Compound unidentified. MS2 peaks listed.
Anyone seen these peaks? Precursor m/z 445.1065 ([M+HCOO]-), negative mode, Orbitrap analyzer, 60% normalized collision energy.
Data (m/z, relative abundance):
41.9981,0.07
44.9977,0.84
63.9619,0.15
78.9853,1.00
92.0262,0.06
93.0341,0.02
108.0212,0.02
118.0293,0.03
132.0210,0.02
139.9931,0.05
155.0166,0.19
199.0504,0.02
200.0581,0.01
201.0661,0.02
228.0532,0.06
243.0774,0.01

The [M+HCOO]- assignment implies a neutral mass of 445.1065 - 44.9982 = 400.1083 Da.
Even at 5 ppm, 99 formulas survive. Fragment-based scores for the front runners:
C14H21N6O4PS +0.1 ppm, 100%
C15H21ClN6O3S -0.4 ppm, 100%
C20H20N2O5S -2.5 ppm, 100%
Tie-break: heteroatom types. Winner C20H20N2O5S (-2.5 ppm, RDBE 12); runner-up C14H21N6O4PS needs more element kinds.
Subformula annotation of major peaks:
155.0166 C7H7O2S-, loss of C14H14N2O5
92.0262 C6H4O-, loss of C15H17N2O6S
78.9853 CH3O2S-, loss of C20H18N2O5
63.9619 O2S-, loss of C21H21N2O5
41.9981 CNO-, loss of C20H21NO6S; cyanate
Candidate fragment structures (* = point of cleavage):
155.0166 *c1cccc(S(C)(=O)=O)c1
92.0262 *Oc1ccc(*)cc1
78.9853 *S(C)(=O)=O
Pretty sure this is COc1ccc(-c2nc(CCNC(=O)c3cccc(S(C)(=O)=O)c3)co2)cc1 - formula checks out as C20H20N2O5S.
